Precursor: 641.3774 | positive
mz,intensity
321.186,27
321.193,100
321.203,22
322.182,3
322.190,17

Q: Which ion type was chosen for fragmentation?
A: [2M+H]+
Q: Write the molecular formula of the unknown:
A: C16H24N4O3
Q: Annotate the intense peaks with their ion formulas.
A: 321.193 C16H25N4O3+
Q: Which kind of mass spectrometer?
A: Bruker timsTOF Pro 2
Q: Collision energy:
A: 20 eV
Q: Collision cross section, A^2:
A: 262.5
